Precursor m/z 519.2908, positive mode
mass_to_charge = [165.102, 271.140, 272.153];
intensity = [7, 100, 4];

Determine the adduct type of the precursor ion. [2M+Na]+. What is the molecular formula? C10H16N8. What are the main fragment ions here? 271.140 C10H16N8Na+; 165.102 C7H11N5+. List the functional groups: tertiary amine, piperidine. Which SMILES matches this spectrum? Cn1nnnc1CN1CCCCC1c1nc[nH]n1. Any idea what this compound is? 1-[(1-methyl-1H-1,2,3,4-tetrazol-5-yl)methyl]-2-(1H-1,2,4-triazol-3-yl)piperidine. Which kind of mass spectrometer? Bruker timsTOF Pro 2. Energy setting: stepped 20/40/60 eV. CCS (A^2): 210.6.
